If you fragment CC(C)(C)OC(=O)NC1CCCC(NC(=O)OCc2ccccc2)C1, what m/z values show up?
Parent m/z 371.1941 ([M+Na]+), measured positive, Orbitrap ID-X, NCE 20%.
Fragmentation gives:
{202.1087, 0.23}; {271.1422, 0.08} <C14H20N2NaO2+>; {315.1317, 1.00} <C15H20N2NaO4+>; {324.1565, 0.32}; {371.1938, 0.61} <C19H28N2NaO4+>
